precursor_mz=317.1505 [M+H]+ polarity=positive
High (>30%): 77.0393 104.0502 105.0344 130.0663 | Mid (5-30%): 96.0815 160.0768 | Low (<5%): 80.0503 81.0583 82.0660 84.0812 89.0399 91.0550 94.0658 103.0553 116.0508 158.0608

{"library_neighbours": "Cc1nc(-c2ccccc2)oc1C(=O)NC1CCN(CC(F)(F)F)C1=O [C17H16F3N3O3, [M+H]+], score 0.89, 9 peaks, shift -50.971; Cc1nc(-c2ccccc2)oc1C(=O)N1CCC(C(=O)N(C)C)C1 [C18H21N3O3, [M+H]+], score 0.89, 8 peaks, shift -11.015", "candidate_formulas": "C14H21FN2O5 (-0.7 ppm), C8H22FN6O4P (+2.5 ppm), C17H20N2O4 (+2.9 ppm), C14H24N2O4S (-7.8 ppm), C7H22Cl2N10 (+8.3 ppm); 46 CHNOPSFCl formulas within 10 ppm", "formula": "C17H20N2O4", "fragments": "130.0663 C9H8N+, 104.0502 C7H6N+, 77.0393 C6H5+", "rdbe": "9", "groups": "amide, alcohol, benzene ring, piperidine", "smiles": "C(O)C1(O)CCCN(C(=O)c2oc(-c3ccccc3)nc2C)C1", "name": "3-(hydroxymethyl)-1-(4-methyl-2-phenyl-1,3-oxazole-5-carbonyl)piperidin-3-ol", "instrument": "Bruker timsTOF Pro 2", "collision_energy": "60 eV", "ccs": "175.2"}
